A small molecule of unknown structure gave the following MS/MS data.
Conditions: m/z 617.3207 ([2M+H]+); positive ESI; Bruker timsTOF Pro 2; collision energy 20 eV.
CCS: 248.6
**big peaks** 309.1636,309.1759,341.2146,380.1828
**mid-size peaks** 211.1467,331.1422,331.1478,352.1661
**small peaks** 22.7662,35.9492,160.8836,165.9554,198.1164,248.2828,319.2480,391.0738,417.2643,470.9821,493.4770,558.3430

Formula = C16H24N2O2S
Groups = urea; pyrrolidine; thiophene
Smiles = c1c(C)csc1CNC(=O)N1CCC(C2CCOCC2)C1
